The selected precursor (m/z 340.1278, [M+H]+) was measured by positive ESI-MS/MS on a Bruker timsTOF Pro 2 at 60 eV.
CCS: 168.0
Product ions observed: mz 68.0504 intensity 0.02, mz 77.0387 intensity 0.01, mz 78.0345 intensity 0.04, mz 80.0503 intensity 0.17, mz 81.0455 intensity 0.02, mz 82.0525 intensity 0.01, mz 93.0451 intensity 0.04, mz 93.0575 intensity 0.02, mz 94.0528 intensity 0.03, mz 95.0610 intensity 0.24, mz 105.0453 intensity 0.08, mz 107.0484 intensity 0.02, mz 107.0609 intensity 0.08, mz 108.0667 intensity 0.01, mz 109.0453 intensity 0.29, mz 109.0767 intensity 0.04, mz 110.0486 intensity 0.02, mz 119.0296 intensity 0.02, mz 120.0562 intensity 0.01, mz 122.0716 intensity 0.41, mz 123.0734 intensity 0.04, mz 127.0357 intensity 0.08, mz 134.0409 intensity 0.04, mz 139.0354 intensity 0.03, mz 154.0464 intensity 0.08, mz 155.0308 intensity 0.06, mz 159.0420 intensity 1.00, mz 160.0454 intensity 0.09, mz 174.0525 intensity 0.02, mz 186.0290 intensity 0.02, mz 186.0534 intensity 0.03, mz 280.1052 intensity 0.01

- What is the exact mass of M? 339.1195
- Molecular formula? C16H16F3N3O2
- What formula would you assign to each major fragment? 159.0420 C8H6F3+, 122.0716 C6H8N3+, 109.0453 C7H6F+
- Best-matching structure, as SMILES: O=C(C(OC)c1ccccc1C(F)(F)F)N1CCc2cn[nH]c2C1
